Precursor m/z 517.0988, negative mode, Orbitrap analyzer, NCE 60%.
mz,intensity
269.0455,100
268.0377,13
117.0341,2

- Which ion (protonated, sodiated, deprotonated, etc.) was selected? [M-H]-
- So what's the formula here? C24H22O13
- What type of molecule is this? Flavonoids
- Which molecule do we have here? 6''-Malonylcosmosiin
- What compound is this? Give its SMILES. O=C(O)CC(=O)OCC1OC(Oc2cc(O)c3c(=O)cc(-c4ccc(O)cc4)oc3c2)C(O)C(O)C1O
- Isolated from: Chrysanthemum x morifolium
